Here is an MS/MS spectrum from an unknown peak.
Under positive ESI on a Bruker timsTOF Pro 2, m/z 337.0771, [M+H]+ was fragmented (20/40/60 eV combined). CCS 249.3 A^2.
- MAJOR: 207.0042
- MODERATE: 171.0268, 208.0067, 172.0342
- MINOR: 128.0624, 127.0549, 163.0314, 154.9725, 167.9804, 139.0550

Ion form [M+H]+; neutral M computed as 337.0771 - 1.0073 = 336.0698.
formula_candidates=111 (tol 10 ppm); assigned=C16H17ClN2O2S; error=-0.3 ppm; rdbe=9
Observed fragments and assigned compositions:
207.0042 C11H8ClS+, loss of C5H10N2O2
172.0342 C11H8S+, loss of C5H10ClN2O2
171.0268 C11H7S+, loss of C5H11ClN2O2
Fragment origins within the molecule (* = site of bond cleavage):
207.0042 *Cc1ccc(-c2cccc(Cl)c2)s1
172.0342 *Cc1ccc(-c2cccc(*)c2)s1
171.0268 *Cc1ccc(-c2cccc(*)c2)s1
We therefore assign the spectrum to NC(=O)C1CN(Cc2ccc(-c3cccc(Cl)c3)s2)CCO1, a compound of formula C16H17ClN2O2S.
